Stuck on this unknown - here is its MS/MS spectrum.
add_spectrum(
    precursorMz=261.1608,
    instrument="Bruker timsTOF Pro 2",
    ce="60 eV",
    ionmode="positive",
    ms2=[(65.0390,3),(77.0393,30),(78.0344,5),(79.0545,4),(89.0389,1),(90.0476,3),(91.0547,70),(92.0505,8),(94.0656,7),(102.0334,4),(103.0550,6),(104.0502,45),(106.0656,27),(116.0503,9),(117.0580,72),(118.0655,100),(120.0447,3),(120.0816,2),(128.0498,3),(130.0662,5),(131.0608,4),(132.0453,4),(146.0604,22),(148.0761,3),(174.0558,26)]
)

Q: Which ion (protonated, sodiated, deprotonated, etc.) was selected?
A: [M+H]+
Q: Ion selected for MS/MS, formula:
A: C15H21N2O2+
Q: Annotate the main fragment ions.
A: 174.0558 C10H8NO2+, 146.0604 C9H8NO+, 118.0655 C8H8N+, 117.0580 C8H7N+, 106.0656 C7H8N+, 104.0502 C7H6N+, 91.0547 C7H7+, 77.0393 C6H5+
Q: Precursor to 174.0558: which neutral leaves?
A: C5H13N
Q: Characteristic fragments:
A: 91.0547 = benzyl/tropylium, 77.0393 = phenyl
Q: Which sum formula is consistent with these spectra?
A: C15H20N2O2
Q: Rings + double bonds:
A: 7
Q: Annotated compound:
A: 2-oxo-N-(pentan-3-yl)-1,2,3,4-tetrahydroquinoline-6-carboxamide
Q: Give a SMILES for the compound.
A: CCC(CC)NC(=O)c1ccc2c(c1)CCC(=O)N2
